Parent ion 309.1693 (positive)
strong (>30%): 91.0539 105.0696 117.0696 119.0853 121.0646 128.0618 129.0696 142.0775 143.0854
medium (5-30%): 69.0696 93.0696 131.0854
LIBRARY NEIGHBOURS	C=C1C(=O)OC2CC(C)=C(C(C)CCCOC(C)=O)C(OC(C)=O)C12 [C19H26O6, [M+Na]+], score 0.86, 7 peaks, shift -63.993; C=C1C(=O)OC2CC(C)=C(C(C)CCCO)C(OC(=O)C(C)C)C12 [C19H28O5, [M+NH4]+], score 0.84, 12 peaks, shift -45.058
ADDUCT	[M+H]+
FORMULA	C17H24O5
CLASS	Lipids and lipid-like molecules > Prenol lipids > Terpene lactones
NP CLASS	Terpenoids > Sesquiterpenoids > Germacrane sesquiterpenoids
SMILES	C=C1C(=O)OC2CC(C)=C(C(C)CCCOC(C)=O)C(O)C12
NAME	Inulicin
INSTRUMENT	Orbitrap ID-X
COLLISION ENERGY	NCE 60
